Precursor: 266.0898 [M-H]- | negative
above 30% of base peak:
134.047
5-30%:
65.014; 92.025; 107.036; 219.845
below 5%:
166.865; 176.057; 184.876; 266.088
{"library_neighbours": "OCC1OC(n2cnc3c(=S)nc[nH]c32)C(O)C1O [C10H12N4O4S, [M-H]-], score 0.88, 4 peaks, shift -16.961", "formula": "C10H13N5O4", "diagnostic_ions": "134.047 = deprotonated adenine", "np_class": "Carbohydrates / Nucleosides / Purine nucleos(t)ides", "groups": "alcohol; imidazole; pyrimidine", "smiles": "Nc1ncnc2c1ncn2C1OC(CO)C(O)C1O", "reported_from": "Crocus sativus, Ophiocordyceps sinensis, Panax ginseng, among others", "instrument": "Orbitrap ID-X, MSn scans merged into one pseudo-MS2", "collision_energy": "NCE 20/30/40/60 merged"}
